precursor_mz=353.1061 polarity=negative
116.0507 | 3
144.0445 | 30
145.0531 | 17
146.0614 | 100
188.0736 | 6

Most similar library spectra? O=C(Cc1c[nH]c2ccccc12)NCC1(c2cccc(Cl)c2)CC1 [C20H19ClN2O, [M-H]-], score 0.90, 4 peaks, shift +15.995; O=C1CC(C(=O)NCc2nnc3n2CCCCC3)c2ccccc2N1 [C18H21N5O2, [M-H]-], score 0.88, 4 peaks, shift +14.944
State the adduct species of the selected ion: [M-H]-
Exact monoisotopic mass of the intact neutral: 354.1135
Deduce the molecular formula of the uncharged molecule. C20H19ClN2O2
Can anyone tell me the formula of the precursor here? C20H18ClN2O2-
What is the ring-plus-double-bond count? 12
Does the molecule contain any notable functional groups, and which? amide, lactam, benzene ring, aryl chloride
SMILES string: O=C1CCc2cc(C(=O)NC3(c4ccc(Cl)cc4)CCC3)ccc2N1
MS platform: Bruker timsTOF Pro 2
Collision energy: 60 eV
CCS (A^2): 192.7
